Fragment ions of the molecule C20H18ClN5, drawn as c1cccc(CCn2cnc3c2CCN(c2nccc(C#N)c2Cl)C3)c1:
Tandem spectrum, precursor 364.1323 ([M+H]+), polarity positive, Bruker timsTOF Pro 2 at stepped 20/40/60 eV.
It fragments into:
above 30% of base peak: 105.0704 [C8H9+] 364.1333 [C20H19ClN5+] | 5-30%: 77.0395 [C6H5+] 79.0551 [C6H7+] 103.0547 [C8H7+] 166.0173 [C7H5ClN3+] 199.1237 [C13H15N2+] | below 5%: 95.0610 [C5H7N2+] 136.9906 [C6H2ClN2+] 211.1238 [C14H15N2+]
